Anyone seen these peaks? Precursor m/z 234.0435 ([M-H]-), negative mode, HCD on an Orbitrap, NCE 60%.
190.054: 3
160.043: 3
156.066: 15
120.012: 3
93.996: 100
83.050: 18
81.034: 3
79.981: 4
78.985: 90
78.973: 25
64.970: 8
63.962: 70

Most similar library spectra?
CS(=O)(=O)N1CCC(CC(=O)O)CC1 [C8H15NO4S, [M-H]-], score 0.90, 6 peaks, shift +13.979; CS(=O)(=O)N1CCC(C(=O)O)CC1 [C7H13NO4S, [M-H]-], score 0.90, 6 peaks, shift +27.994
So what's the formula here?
C8H13NO5S
Annotate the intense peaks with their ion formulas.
93.996 CH4NO2S-, 83.050 C5H7O-, 78.985 CH3O2S-, 78.973 HNO2S-, 63.962 O2S-
Which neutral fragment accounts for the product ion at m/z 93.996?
C7H8O3
Inferred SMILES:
CS(=O)(=O)N1CC2COCC2(C(=O)O)C1
